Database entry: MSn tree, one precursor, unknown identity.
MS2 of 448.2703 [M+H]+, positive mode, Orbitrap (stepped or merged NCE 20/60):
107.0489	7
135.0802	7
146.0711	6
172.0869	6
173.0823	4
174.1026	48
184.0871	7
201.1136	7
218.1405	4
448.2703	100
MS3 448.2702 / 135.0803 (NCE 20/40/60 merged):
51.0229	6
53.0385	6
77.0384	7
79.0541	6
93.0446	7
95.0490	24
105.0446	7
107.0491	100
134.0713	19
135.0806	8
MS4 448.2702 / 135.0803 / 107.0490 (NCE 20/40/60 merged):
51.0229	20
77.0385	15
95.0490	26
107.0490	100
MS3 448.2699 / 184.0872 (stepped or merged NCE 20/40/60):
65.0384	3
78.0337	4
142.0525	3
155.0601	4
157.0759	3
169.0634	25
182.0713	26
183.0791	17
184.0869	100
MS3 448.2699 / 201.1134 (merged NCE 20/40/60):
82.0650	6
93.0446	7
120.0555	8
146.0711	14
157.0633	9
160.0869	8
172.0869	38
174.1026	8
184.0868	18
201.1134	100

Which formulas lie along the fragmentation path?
C26H34N5O2+, minus C17H23N5O gives C9H11O+, minus C2H4 gives C7H7O+
C26H34N5O2+, minus C15H24N2O2 gives C11H10N3+
C26H34N5O2+, minus C15H21NO2 gives C11H13N4+
1. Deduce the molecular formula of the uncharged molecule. C26H33N5O2
2. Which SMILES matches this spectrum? CCOc1ccc(CC(=O)N2CCC3(CC2)Nc2cccnc2N=C3NC2CCCC2)cc1
3. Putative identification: 1-[3'-(CYCLOPENTYLAMINO)-1'H-SPIRO[PIPERIDINE-4,2'-PYRIDO[2,3-B]PYRAZIN]-1-YL]-2-(4-ETHOXYPHENYL)ETHAN-1-ONE
